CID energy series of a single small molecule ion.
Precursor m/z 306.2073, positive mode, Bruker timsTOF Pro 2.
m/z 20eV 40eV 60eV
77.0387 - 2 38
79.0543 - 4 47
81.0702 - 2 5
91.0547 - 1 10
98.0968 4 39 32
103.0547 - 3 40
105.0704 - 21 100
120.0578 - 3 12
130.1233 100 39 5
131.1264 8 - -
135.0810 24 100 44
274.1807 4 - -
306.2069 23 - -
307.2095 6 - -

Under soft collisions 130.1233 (C7H16NO+) leads; under hard collisions 105.0704 (C8H9+) leads.
Adduct: [M+H]+
Fragments: 135.0810 C9H11O+; 130.1233 C7H16NO+; 120.0578 C8H8O+; 105.0704 C8H9+; 103.0547 C8H7+; 98.0968 C6H12N+; 79.0543 C6H7+; 77.0387 C6H5+
Formula: C18H27NO3
Smiles: COCC1CCCCN1C(=O)CC(C)c1ccccc1OC
